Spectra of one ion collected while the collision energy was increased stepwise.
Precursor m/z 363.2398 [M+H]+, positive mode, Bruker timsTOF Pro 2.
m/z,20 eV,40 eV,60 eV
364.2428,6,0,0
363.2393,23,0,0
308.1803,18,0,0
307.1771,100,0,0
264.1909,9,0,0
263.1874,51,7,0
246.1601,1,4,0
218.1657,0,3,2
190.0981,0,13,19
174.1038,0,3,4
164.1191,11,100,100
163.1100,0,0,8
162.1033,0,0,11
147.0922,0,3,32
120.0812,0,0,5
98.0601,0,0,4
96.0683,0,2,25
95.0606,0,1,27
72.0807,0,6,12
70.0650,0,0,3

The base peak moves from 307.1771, C15H23N4O3+, at the lowest energy to 164.1191, C9H14N3+, at the highest.
{"fragments": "307.1771 C15H23N4O3+; 263.1874 C14H23N4O+; 190.0981 C10H12N3O+; 164.1191 C9H14N3+; 162.1033 C9H12N3+; 147.0922 C9H11N2+; 96.0683 C5H8N2+; 95.0606 C5H7N2+", "formula": "C19H30N4O3", "smiles": "c1cc(N2CCCC2)cnc1NC(=O)C(NC(=O)OC(C)(C)C)C(C)C", "name": "tert-butyl N-(2-methyl-1-{[5-(pyrrolidin-1-yl)pyridin-2-yl]carbamoyl}propyl)carbamate"}
